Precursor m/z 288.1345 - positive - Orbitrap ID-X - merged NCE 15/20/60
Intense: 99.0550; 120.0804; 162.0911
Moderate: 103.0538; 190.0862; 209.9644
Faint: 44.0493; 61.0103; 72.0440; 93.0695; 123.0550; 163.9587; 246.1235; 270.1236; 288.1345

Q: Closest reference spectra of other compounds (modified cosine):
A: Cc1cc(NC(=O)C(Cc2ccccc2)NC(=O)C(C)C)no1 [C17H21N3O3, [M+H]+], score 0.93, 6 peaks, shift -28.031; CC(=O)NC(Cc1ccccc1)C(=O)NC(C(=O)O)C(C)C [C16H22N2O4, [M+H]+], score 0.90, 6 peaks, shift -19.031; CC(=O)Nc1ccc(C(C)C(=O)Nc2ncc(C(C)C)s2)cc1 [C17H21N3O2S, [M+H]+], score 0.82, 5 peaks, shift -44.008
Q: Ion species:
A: [M+H]+
Q: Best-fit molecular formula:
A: C15H17N3O3
Q: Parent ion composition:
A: C15H18N3O3+
Q: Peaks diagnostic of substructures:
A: 120.0804 = phenylalanine immonium
Q: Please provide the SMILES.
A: CC(=O)NC(Cc1ccccc1)C(=O)Nc1cc(C)on1
